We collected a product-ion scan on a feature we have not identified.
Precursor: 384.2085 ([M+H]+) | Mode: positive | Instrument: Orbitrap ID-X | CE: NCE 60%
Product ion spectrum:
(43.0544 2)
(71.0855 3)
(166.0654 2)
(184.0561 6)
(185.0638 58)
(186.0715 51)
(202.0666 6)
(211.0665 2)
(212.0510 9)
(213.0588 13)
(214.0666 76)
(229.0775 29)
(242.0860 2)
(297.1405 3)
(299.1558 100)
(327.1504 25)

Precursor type [M+H]+; M(neutral) = 384.2085 - 1.0073 = 383.2012 Da.
Taking C22H26FN3O2 from the 28 candidates at 5 ppm (+0.8 ppm error, RDBE 11).
MS2 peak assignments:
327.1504 C19H20FN2O2+, loss of C3H7N
299.1558 C18H20FN2O+, loss of C4H7NO
229.0775 C13H10FN2O+, loss of C9H17NO
214.0666 C13H9FNO+, loss of C9H18N2O
213.0588 C13H8FNO+, loss of C9H19N2O
212.0510 C13H7FNO+, loss of C9H20N2O
186.0715 C12H9FN+, loss of C10H18N2O2
185.0638 C12H8FN+, loss of C10H19N2O2
184.0561 C12H7FN+, loss of C10H20N2O2
It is Losmapimod, C22H26FN3O2; SMILES string Cc1c(F)cc(C(=O)NC2CC2)cc1-c1ccc(C(=O)NCC(C)(C)C)cn1.
Which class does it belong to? Phenylpyridines
